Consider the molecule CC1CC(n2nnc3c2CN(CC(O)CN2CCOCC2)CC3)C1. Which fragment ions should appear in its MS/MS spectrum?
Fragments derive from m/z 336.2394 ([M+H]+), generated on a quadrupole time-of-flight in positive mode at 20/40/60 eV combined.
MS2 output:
strong (>30%): 100.0759 144.1025 151.0870 179.1180 336.2399
medium (5-30%): 86.0596 97.0758 123.0549 126.0915 249.1695
weak (<5%): 69.0442 70.0640 81.0441 98.0594 109.0748 130.0860
